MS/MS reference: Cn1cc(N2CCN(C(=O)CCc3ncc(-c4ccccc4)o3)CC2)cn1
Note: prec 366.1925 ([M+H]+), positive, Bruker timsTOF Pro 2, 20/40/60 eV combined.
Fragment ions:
**big peaks [>30%]** 103.055; 158.061 [C10H8NO+]; 200.071 [C12H10NO2+]; 366.193 [C20H24N5O2+]
**mid-size peaks [5-30%]** 167.130 [C8H15N4+]
**small peaks [<5%]** 77.039 [C6H5+]; 105.034; 117.070; 172.076 [C11H10NO+]
CCS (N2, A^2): 199.3
